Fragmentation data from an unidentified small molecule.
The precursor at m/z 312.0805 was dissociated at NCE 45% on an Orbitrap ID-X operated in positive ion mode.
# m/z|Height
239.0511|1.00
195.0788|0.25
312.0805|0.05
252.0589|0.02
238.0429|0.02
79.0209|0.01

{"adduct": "[M+H]+", "formula": "C16H13N3O2S", "rdbe": "12", "groups": "ester, methoxy, nitrile, thioether, benzene ring, pyridine, imidazole", "smiles": "COC(=O)CSc1cc(C)c(C#N)c2nc3ccccc3n12"}
